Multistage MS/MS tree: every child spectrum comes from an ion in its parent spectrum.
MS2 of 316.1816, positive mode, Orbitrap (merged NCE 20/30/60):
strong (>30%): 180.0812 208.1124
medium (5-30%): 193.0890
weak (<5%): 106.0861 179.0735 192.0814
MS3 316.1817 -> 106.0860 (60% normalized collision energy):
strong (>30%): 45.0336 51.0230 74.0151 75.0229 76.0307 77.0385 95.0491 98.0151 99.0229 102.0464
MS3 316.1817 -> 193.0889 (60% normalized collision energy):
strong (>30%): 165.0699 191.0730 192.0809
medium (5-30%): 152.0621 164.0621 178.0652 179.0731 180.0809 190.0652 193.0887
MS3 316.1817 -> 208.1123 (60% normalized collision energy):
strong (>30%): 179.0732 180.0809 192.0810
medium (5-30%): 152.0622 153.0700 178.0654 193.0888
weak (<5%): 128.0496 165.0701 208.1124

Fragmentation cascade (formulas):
C21H22N3+ -(C7H11N2)-> C14H11N+
C21H22N3+ -(C6H8N2)-> C15H14N+
Adduct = [M+H]+
Formula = C21H21N3
Class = Indoles and derivatives / Carbazoles
Name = cmp-5
Smiles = CCn1c2ccccc2c2cc(CNCc3ccccn3)ccc21
